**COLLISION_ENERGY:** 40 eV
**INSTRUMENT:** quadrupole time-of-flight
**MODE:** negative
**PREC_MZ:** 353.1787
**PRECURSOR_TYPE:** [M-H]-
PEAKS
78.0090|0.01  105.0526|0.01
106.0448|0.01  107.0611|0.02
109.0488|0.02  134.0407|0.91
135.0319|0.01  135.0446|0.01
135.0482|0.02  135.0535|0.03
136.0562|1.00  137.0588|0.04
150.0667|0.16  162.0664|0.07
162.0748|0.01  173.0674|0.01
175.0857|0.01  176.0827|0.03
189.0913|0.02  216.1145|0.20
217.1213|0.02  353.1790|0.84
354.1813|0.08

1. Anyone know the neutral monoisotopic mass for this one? 354.1856
2. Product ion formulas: 216.1145 C12H14N3O-; 136.0562 C8H7FN-; 134.0407 C8H5FN-
3. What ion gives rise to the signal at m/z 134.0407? C8H5FN-
4. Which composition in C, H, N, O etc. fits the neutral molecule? C20H23FN4O
5. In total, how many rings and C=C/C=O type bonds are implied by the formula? 11
6. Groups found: amide, aniline nitrogen, benzene ring, piperidine, pyrazole, aryl fluoride
7. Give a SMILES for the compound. O=C(c1n[nH]c2c1CCC2)N1CCC(N2CCc3cc(F)ccc32)CC1
